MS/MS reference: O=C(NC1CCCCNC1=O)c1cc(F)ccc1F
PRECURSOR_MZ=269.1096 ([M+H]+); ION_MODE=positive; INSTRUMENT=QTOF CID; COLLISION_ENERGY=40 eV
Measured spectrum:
84.0816 100, 141.0155 96, 113.0202 31, 140.0319 6
CCS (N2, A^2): 156.1
